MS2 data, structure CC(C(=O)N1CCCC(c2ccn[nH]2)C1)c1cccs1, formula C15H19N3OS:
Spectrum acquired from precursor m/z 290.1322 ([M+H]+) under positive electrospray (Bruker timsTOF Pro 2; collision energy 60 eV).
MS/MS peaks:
strong (>30%): 111.0269
medium (5-30%): 77.0397 81.0456 83.0615 123.0924 135.0922
weak (<5%): 85.0116 107.0610 150.1035 152.1193
